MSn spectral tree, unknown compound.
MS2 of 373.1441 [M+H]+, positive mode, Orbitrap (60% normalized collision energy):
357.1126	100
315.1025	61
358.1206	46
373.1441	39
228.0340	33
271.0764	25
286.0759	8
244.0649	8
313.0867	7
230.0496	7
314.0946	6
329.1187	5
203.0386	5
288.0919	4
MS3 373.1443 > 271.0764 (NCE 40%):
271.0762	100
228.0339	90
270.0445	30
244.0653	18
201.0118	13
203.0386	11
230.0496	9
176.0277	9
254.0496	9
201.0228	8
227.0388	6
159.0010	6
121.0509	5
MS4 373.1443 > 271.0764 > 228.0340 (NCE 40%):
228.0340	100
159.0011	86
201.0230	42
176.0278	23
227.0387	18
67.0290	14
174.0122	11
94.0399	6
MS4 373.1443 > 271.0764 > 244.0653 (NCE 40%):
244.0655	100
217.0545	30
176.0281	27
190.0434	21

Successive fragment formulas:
C17H21N6O2S+ -(C5H10O2)-> C12H11N6S+ -(C2H5N)-> C10H6N5S+
C17H21N6O2S+ -(C5H10O2)-> C12H11N6S+ -(CHN)-> C11H10N5S+
Candidate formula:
C17H20N6O2S
Suggested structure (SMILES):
CC(C)(O)c1cc2nc(-c3cnc(N)nc3)nc(N3CCOCC3)c2s1
